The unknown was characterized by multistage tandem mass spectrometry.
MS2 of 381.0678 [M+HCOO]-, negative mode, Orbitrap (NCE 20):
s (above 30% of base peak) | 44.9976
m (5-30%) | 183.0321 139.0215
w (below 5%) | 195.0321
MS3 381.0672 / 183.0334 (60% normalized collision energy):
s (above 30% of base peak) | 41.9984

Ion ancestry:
C17H18ClN2O4S-, minus C9H10O3S gives C8H8ClN2O-
{"formula": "C16H17ClN2O2S", "smiles": "CC(=O)c1ccc(CCNC(=O)NCc2ccc(Cl)cc2)s1"}
